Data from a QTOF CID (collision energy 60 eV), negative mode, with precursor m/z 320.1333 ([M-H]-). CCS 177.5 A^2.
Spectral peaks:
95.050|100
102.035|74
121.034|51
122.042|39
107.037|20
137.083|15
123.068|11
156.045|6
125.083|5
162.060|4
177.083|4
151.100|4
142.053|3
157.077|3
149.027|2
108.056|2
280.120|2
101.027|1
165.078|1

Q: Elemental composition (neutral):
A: C15H17F2N5O
Q: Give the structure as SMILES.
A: Cc1nnc2n1CC(C(=O)Nc1ccc(C(F)F)cc1)N(C)C2
Q: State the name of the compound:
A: N-[4-(difluoromethyl)phenyl]-3,7-dimethyl-5H,6H,7H,8H-[1,2,4]triazolo[4,3-a]pyrazine-6-carboxamide
